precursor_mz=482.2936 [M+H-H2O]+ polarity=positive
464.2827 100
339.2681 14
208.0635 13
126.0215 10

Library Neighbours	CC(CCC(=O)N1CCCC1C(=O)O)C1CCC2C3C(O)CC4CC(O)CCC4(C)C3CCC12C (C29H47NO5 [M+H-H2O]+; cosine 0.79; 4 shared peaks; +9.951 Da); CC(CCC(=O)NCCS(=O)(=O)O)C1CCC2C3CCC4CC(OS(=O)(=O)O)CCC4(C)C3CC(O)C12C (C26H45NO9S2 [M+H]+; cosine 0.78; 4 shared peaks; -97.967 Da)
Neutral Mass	499.2968
Candidate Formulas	C26H45NO6S (+0.3 ppm), C24H45ClF3N3S (-1.2 ppm), C21H46ClN5O4S (+2.0 ppm), C27H46FNO2S2 (+3.0 ppm); 51 CHNOPSFCl formulas within 5 ppm
Formula	C26H45NO6S
Fragments	464.2827 C26H42NO4S+, 339.2681 C24H35O+, 208.0635 C7H14NO4S+
Class	Lipids and lipid-like molecules > Steroids and steroid derivatives > Bile acids, alcohols and derivatives
Np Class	Terpenoids / Steroids / Cholane steroids
Smiles	CC(CCC(=O)NCCS(=O)(=O)O)C1CCC2C3C(O)CC4CC(O)CCC4(C)C3CCC12C
Main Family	Hominidae
Instrument	Orbitrap ID-X
Collision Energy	15% (normalized)
